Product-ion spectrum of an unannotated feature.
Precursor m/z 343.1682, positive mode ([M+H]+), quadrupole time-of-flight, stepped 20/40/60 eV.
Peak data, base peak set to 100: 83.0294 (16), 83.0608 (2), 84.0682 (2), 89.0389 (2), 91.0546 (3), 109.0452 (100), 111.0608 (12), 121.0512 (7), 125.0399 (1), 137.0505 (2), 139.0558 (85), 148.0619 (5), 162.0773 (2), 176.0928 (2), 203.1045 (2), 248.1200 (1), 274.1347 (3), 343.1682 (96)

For [M+H]+ the neutral molecule weighs 343.1682 - 1.0073 = 342.1609.
55 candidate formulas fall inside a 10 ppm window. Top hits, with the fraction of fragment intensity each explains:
C17H19FN6O +1.4 ppm, 100%
C14H20F2N6O2 -1.9 ppm, 99%
C15H24FN4O2P -3.4 ppm, 97%
C16H24ClFN4O -3.9 ppm, 97%
C16H23FN2O5 +5.3 ppm, 100%
Tied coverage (C17H19FN6O / C16H23FN2O5). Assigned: C17H19FN6O | +1.4 ppm | RDBE 11
Fragment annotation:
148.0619 C6H6N5+, loss of C11H14FNO
139.0558 C8H8FO+, loss of C9H12N6
121.0512 C5H5N4+, loss of C12H15FN2O
111.0608 C7H8F+, loss of C10H12N6O
109.0452 C7H6F+, loss of C10H14N6O; fluorobenzyl
83.0294 C5H4F+, loss of C12H16N6O
Which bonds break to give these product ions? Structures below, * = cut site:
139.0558 *Cc1cc(F)ccc1OC
121.0512 *c1ccc2nncn2n1
111.0608 *Cc1cc(F)ccc1*
109.0452 *Cc1cc(F)ccc1*
Result: 1-[(5-fluoro-2-methoxyphenyl)methyl]-4-{[1,2,4]triazolo[4,3-b]pyridazin-6-yl}piperazine | C17H19FN6O | COc1ccc(F)cc1CN1CCN(c2ccc3nncn3n2)CC1
